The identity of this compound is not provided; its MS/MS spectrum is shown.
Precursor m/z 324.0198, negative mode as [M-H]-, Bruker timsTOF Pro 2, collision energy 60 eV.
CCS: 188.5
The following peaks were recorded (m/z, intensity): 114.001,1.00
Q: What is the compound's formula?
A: C12H9F2N5S2
Q: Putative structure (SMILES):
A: Nc1nnc(SCc2nc(-c3c(F)cccc3F)cs2)[nH]1
